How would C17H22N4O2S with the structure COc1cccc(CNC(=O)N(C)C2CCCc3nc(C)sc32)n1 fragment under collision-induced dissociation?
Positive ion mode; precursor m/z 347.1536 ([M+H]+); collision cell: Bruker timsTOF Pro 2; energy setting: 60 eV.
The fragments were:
{"mass_to_charge": [111.027, 152.053, 122.060, 77.038, 94.065, 67.054, 118.066, 150.037, 113.023, 79.041, 79.054, 107.036],
 "intensity": [100, 58, 45, 39, 17, 15, 9, 6, 5, 4, 4, 4],
 "annotation": ["C6H7S+", "C8H10NS+", "C7H8NO+", "C6H5+", "C6H8N+", "C5H7+", "", "C8H8NS+", "", "C5H5N+", "", ""]}
